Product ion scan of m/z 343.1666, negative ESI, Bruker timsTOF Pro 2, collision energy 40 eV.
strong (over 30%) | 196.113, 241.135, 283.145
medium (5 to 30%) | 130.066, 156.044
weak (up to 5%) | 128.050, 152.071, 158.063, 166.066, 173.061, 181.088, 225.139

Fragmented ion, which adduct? [M-H]-
Give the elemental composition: C19H24N2O4
What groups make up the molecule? ester; amide; methoxy; benzene ring; piperidine
Identify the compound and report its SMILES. COC(=O)C1(NC(=O)C2CCN(C(C)=O)CC2)CCc2ccccc21
